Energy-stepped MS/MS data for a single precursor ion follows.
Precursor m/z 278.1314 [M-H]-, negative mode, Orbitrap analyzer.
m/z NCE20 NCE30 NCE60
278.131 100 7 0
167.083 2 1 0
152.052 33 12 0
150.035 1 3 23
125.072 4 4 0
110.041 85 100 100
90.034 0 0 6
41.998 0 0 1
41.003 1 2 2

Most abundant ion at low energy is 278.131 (C14H17FN3O2-); at high energy it is 110.041 (C6H5FN-).
1. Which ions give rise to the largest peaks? 152.052 C8H7FNO-; 110.041 C6H5FN-
2. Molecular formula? C14H18FN3O2
3. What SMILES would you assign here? C(C)C1C(=O)NCCN1CC(=O)Nc1cccc(F)c1
4. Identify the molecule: 2-(2-ethyl-3-oxopiperazin-1-yl)-N-(3-fluorophenyl)acetamide
